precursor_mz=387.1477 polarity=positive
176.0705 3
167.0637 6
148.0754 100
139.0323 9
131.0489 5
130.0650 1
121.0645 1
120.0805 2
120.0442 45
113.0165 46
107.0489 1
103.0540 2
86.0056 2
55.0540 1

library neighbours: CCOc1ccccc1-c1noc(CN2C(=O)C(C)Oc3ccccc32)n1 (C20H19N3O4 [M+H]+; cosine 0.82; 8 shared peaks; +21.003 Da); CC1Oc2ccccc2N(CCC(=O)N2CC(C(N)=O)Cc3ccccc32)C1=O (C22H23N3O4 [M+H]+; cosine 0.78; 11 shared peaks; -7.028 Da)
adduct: [M+H]+
neutral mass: 386.1413
candidate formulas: C21H23ClN2O3 (+1.8 ppm), C19H22N4O3S (-2.2 ppm), C19H25ClF2N2S (+2.4 ppm); 59 CHNOPSFCl formulas within 5 ppm
formula: C19H22N4O3S
rdbe: 11
groups: amide, lactam, benzene ring, piperidine, thiazole
smiles: CC1Oc2ccccc2N(CC(=O)NC2CCN(c3nccs3)CC2)C1=O
instrument: Orbitrap ID-X
collision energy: NCE 60%
